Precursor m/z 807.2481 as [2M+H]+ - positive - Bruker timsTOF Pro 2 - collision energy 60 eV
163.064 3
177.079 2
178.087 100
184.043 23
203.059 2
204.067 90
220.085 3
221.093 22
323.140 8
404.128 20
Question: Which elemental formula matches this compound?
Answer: C19H21N3O5S
Question: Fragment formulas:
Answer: 204.067 C11H10NO3+; 184.043 C8H10NO2S+; 178.087 C10H12NO2+
Question: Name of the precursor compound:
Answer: 5,7-dimethoxy-N-[1-(3-sulfamoylphenyl)ethyl]-1H-indole-2-carboxamide
Question: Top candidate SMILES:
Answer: COc1cc(OC)c2[nH]c(C(=O)NC(C)c3cccc(S(N)(=O)=O)c3)cc2c1
